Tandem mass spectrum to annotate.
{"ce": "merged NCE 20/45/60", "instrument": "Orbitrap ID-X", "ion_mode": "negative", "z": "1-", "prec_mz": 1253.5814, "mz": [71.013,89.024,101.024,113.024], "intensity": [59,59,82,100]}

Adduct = [M-H]-
Formula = C58H94O29
Class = Prenol lipids
Smiles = C1(O)CC2(C)C(CCC3(C)C2CC=C2C4CC(C)(C)CCC4(C(=O)OC4OCC(O)C(O)C4OC4OC(C)C(OC5OCC(O)C(O)C5O)C(O)C4O)C(O)CC23C)C(CO)(CO)C1OC1OC(COC2OC(CO)C(O)C(O)C2O)C(O)C(O)C1O
Name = Deapi-platycodin D3
Reported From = Platycodon grandiflorus
